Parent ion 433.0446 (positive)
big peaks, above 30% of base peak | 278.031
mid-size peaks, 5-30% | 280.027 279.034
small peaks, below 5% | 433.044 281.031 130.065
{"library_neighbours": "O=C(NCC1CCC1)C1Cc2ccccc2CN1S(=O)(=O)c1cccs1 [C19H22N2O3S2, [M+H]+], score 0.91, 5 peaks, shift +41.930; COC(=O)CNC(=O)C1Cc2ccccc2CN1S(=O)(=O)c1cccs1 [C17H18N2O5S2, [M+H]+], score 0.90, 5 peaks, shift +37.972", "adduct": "[M+H]+", "candidate_formulas": "C20H17ClN2O3S2 (+1.0 ppm), C10H17F4N2O8PS (-1.4 ppm), C11H18Cl2N6O6S (-2.9 ppm), C21H14ClFO7 (-9.0 ppm); 355 CHNOPSFCl formulas within 10 ppm", "formula": "C20H17ClN2O3S2", "fragments": "278.031 C13H12NO2S2+", "smiles": "O=C(Nc1ccccc1Cl)C1Cc2ccccc2CN1S(=O)(=O)c1cccs1", "instrument": "Bruker timsTOF Pro 2", "collision_energy": "20 eV", "ccs": "189.6"}
